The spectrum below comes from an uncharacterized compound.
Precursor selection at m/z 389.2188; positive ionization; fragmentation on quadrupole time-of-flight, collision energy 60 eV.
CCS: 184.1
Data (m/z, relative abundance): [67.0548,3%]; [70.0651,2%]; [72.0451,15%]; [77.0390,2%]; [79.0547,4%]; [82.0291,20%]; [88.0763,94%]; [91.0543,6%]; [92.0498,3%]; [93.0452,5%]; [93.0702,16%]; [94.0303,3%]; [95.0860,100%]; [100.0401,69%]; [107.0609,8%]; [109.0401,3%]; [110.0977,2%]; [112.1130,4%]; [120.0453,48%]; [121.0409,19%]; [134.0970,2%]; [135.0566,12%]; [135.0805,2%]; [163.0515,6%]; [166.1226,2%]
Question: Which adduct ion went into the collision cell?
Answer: [M+H]+
Question: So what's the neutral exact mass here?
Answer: 388.2111
Question: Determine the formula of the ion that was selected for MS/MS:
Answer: C20H29N4O4+
Question: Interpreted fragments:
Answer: 95.0860 C7H11+; 88.0763 C4H10NO+; 82.0291 C4H4NO+
Question: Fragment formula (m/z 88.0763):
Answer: C4H10NO+
Question: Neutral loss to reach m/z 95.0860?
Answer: C13H18N4O4
Question: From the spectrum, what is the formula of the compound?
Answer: C20H28N4O4
Question: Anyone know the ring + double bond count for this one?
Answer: 9
Question: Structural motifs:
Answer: amide, tertiary amine, morpholine, furan
Question: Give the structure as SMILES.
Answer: O=C(CCc1nc(-c2ccco2)no1)NCC1(N2CCOCC2)CCCCC1
Question: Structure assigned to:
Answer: 3-[3-(furan-2-yl)-1,2,4-oxadiazol-5-yl]-N-{[1-(morpholin-4-yl)cyclohexyl]methyl}propanamide
